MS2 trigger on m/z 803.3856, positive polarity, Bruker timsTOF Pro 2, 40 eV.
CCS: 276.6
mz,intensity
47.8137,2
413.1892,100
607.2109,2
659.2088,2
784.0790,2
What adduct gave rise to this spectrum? [2M+Na]+. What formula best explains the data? C21H30N2O3S.
